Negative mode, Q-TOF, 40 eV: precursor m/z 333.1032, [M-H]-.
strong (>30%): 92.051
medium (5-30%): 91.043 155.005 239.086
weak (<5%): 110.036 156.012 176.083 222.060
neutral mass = 334.1100
fragments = 239.086 C11H15N2O2S-, 156.012 C6H6NO2S-, 110.036 C4H4N3O-, 92.051 C6H6N-, 91.043 C6H5N-
formula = C15H18N4O3S
groups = amide, aniline nitrogen, sulfonamide, benzene ring, piperidine, pyrazole
smiles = O=C(c1cc[nH]n1)N1CCCC(S(=O)(=O)Nc2ccccc2)C1
name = N-phenyl-1-(1H-pyrazole-3-carbonyl)piperidine-3-sulfonamide
